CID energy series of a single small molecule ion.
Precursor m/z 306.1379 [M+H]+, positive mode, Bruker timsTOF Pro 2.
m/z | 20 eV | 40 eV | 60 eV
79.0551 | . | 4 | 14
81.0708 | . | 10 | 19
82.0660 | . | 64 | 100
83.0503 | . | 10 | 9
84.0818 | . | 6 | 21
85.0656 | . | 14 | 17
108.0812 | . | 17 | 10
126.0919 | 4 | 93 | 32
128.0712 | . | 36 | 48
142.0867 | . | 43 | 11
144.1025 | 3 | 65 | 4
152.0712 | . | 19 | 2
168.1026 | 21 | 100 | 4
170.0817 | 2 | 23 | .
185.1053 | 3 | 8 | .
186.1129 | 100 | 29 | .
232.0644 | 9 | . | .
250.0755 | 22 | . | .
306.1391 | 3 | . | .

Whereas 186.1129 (C9H16NO3+) is the most intense fragment under gentle conditions, 82.0660 (C5H8N+) prevails under harsh ones.
Suggest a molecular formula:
C13H23NO5S
Assigned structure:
C1CC(CC(=O)O)CCN1C(=O)CS(=O)(=O)C(C)(C)C
